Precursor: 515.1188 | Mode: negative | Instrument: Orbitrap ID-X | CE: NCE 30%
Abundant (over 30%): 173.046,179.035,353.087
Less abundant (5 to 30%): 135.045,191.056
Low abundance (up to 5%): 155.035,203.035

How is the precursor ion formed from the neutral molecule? [M-H]-
Anyone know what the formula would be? C25H24O12
Putative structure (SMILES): Oc1cc(C=CC(=O)OC2C(O)CC(O)(C(=O)O)CC2OC(=O)C=Cc2ccc(O)c(O)c2)ccc1O
Top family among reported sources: Asteraceae
